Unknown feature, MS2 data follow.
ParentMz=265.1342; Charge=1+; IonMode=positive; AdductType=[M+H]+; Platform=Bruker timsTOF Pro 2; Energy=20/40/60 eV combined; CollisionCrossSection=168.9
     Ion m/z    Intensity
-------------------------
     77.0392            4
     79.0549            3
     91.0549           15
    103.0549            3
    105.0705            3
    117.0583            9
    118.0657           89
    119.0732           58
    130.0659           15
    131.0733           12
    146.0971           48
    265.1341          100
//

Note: [M+H]+ assumed; M = 265.1342 - 1.0073 = 264.1269 Da.
formula_candidates=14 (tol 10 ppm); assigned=C17H16N2O; error=+2.5 ppm; rdbe=11
Diagnostic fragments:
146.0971 C10H12N+, loss of C7H5NO
131.0733 C9H9N+, loss of C8H8NO
130.0659 C9H8N+, loss of C8H9NO
119.0732 C8H9N+, loss of C9H8NO
118.0657 C8H8N+, loss of C9H9NO
117.0583 C8H7N+, loss of C9H10NO
91.0549 C7H7+, loss of C10H10N2O; benzyl/tropylium
ID: N#Cc1ccc(OCCN2CCc3ccccc32)cc1  FORMULA: C17H16N2O
